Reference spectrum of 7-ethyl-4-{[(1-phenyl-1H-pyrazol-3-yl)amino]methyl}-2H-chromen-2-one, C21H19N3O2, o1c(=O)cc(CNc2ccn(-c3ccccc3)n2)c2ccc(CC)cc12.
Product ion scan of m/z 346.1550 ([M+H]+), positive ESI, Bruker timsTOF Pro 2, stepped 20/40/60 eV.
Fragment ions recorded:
strong (>30%): 346.1560 159.0803 186.0670
medium (5-30%): 158.0721 318.1612 131.0670 149.0969 224.0828 133.0660 91.0548 144.0592 143.0617 116.0555
weak (<5%): 104.0511 77.0396 103.0550
